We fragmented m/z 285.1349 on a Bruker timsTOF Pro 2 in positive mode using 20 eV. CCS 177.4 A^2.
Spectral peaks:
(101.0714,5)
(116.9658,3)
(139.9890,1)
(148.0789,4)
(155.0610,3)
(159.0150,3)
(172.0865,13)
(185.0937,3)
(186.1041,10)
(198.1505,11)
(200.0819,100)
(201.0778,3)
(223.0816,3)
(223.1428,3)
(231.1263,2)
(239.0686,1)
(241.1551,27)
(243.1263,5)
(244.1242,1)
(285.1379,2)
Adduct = [M+H-NH3]+
Formula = C15H19N5O2
Smiles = n1(C)cc(Nc2cccc(C(=O)N(C)CCC(N)=O)c2)cn1
